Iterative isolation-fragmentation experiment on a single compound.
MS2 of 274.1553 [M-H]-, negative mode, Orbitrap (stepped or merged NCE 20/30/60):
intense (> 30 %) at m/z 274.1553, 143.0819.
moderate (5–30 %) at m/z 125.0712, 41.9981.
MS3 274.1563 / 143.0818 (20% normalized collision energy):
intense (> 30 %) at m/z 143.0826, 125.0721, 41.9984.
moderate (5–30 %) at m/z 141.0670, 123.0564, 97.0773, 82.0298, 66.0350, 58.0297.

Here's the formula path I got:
C15H20N3O2-, minus C9H9N gives C6H11N2O2-
Formula: C15H21N3O2
Smiles: n1cc2c(c(CNC(=O)CC3CNCC3O)c1)CCC2
